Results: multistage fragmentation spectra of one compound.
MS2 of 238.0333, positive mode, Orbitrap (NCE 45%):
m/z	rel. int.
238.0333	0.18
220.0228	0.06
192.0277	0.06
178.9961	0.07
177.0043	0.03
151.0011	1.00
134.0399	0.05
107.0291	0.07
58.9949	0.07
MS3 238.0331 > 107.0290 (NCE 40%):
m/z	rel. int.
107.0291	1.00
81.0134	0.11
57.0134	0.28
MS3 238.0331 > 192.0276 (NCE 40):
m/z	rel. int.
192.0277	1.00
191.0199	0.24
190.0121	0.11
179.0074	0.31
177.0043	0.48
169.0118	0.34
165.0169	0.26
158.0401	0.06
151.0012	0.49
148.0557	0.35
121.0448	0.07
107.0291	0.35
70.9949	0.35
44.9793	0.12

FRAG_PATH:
C11H9FNO2S+ -(CH2O2)-> C10H7FNS+
1. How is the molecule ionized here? [M+H]+
2. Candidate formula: C11H8FNO2S
3. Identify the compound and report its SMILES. Cc1nc(C(=O)O)c(-c2ccc(F)cc2)s1
